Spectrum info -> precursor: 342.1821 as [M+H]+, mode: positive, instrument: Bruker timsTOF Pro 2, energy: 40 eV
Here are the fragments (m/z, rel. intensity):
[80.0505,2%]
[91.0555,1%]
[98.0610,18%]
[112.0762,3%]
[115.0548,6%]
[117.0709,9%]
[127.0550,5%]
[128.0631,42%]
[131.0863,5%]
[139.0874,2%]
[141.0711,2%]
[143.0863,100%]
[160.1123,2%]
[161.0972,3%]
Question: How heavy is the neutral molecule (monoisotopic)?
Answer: 341.1739
Question: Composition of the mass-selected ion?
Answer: C19H24N3O3+
Question: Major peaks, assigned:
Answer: 143.0863 C11H11+, 131.0863 C10H11+, 128.0631 C10H8+, 127.0550 C10H7+, 117.0709 C9H9+, 115.0548 C9H7+, 112.0762 C6H10NO+, 98.0610 C5H8NO+
Question: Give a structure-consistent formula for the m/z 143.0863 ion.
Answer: C11H11+
Question: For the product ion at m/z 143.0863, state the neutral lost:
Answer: C8H13N3O3
Question: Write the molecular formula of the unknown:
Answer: C19H23N3O3
Question: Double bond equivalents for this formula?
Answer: 10
Question: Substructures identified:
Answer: alcohol; urea; benzene ring
Question: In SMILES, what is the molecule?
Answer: Cc1noc(C2CC2)c1NC(=O)NC1(CO)CCCc2ccccc21
